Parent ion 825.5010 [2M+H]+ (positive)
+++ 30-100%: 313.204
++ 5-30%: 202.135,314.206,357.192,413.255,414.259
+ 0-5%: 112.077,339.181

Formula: C23H32N4O3
Fragments: 413.255 C23H33N4O3+, 357.192 C19H25N4O3+, 313.204 C18H25N4O+, 202.135 C12H16N3+
Smiles: CC(C)(C)OC(=O)N1CCC(C(=O)N2CCC(c3c[nH]c4ncccc34)CC2)CC1
Name: tert-butyl 4-(4-{1H-pyrrolo[2,3-b]pyridin-3-yl}piperidine-1-carbonyl)piperidine-1-carboxylate
Instrument: Bruker timsTOF Pro 2
Collision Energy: 20/40/60 eV combined
Ccs: 288.2
